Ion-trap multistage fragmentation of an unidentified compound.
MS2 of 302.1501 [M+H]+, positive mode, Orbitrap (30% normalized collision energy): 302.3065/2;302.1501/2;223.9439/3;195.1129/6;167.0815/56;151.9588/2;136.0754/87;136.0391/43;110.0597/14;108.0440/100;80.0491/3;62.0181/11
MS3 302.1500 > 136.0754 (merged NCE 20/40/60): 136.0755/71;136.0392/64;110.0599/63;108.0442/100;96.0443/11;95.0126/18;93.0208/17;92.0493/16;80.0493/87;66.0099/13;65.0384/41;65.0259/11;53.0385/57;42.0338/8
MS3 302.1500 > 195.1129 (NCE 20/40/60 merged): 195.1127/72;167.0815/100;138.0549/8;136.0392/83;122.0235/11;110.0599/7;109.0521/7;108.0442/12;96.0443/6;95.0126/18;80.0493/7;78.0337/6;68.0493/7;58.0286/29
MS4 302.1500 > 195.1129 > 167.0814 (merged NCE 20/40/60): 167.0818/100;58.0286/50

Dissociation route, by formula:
C16H20N3O3+ -(C8H10N2O2)-> C8H10NO+
C16H20N3O3+ -(C6H5NO)-> C10H15N2O2+ -(C2H4)-> C8H11N2O2+
{"formula": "C16H19N3O3", "smiles": "CCOc1ncccc1CN(C)C(=O)c1ccc(OC)nc1", "name": "N-[(2-ETHOXYPYRIDIN-3-YL)METHYL]-6-METHOXY-N-METHYLPYRIDINE-3-CARBOXAMIDE"}
